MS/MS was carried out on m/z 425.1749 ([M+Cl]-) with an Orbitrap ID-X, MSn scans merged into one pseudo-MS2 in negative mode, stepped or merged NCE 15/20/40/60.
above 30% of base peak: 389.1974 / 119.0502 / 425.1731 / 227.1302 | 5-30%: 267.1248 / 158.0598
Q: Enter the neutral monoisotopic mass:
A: 390.2056
Q: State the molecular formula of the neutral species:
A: C23H26N4O2
Q: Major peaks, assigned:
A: 389.1974 C23H25N4O2-; 267.1248 C15H15N4O-; 227.1302 C13H15N4-; 158.0598 C8H6N4-; 119.0502 C8H7O-
Q: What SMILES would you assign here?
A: COc1ccc(CCC(=O)Nc2ccc3ncnc(N4CCCCC4)c3c2)cc1
Q: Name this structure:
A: 3-(4-METHOXYPHENYL)-N-[4-(PIPERIDIN-1-YL)QUINAZOLIN-6-YL]PROPANAMIDE
